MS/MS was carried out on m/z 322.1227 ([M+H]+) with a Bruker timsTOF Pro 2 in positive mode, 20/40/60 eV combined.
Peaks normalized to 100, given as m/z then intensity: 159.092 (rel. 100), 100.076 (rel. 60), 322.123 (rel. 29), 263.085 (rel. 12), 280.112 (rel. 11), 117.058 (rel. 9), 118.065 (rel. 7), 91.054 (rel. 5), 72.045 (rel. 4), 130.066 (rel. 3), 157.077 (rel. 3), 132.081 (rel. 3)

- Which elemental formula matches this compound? C15H19N3O3S
- Report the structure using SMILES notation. CC(=O)NCCCS(=O)(=O)c1nccn1-c1ccccc1C
